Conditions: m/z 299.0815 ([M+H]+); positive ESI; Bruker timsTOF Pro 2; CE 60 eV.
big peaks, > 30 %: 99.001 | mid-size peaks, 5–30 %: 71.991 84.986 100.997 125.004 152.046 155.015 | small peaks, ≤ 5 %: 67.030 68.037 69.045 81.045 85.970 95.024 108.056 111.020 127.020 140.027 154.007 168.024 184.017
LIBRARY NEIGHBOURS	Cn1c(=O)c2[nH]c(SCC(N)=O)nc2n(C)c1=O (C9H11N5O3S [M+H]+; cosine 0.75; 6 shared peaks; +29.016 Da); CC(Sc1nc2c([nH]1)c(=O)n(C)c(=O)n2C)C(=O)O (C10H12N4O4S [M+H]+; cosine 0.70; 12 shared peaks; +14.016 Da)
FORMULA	C11H14N4O4S
SMILES	C(=O)(CSc1nc2c([nH]1)c(=O)n(C)c(=O)n2C)OCC
